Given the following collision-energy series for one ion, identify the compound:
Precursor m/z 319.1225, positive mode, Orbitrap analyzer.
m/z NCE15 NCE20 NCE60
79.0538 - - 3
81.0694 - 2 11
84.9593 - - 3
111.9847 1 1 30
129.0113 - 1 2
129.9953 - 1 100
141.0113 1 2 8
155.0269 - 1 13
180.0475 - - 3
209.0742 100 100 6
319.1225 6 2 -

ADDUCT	[M+H]+
FRAGMENTS	209.0742 C10H13N2OS+, 155.0269 C6H7N2OS+, 111.9847 C4H2NOS+, 81.0694 C6H9+
FORMULA	C15H18N4O2S
SMILES	Cc1cnc(OCC2CCCN(C(=O)c3cscn3)C2)nc1
